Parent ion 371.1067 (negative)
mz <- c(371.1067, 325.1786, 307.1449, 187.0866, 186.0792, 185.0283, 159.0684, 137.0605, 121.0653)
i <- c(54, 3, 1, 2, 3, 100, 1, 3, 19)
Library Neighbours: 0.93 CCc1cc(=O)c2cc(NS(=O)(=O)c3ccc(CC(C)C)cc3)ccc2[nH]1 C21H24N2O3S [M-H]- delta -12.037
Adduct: [M-H]-
Formula: C19H20N2O4S
Fragments: 185.0283 C8H9O3S-; 121.0653 C8H9O-
Name: N-(2-ethyl-4-oxo-1,4-dihydroquinolin-6-yl)-3-(methoxymethyl)benzene-1-sulfonamide
Smiles: CCc1cc(=O)c2cc(NS(=O)(=O)c3cccc(COC)c3)ccc2[nH]1
Instrument: Bruker timsTOF Pro 2
Collision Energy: 20/40/60 eV combined
Ccs: 190.0
